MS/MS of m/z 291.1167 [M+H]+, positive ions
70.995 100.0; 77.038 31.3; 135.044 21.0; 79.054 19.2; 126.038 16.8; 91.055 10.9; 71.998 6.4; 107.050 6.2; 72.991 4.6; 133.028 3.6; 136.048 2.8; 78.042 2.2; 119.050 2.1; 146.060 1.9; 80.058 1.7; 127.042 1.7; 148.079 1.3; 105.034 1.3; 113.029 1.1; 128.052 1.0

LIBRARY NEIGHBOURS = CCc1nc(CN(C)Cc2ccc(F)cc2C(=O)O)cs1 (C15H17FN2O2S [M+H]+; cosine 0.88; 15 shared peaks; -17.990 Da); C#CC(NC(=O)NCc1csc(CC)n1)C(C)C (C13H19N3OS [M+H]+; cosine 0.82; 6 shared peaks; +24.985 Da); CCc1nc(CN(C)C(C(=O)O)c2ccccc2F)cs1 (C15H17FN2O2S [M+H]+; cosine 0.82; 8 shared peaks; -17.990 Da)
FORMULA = C15H18N2O2S
GROUPS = carboxylic acid; tertiary amine; benzene ring; thiazole
NAME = 2-({[(2-ethyl-1,3-thiazol-4-yl)methyl](methyl)amino}methyl)benzoic acid
SMILES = CCc1nc(CN(C)Cc2ccccc2C(=O)O)cs1
INSTRUMENT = Bruker timsTOF Pro 2
COLLISION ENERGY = 60 eV
CCS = 163.3
